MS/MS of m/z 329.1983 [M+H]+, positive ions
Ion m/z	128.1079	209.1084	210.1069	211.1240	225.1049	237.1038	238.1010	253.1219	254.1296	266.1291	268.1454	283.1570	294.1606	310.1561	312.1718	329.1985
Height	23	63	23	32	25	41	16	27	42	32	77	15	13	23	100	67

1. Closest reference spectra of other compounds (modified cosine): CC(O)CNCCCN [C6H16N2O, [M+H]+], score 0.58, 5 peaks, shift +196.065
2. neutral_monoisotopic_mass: 328.1899
3. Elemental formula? C18H24N4O2
4. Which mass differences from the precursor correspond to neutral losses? H3N (ammonia) to 312.1718
5. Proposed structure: NC(=O)c1cn(-c2ccccc2)nc1C1CCCN(CCCO)C1
6. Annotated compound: 3-[1-(3-hydroxypropyl)piperidin-3-yl]-1-phenyl-1H-pyrazole-4-carboxamide
7. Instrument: Bruker timsTOF Pro 2
8. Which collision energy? 40 eV
9. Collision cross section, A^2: 181.8
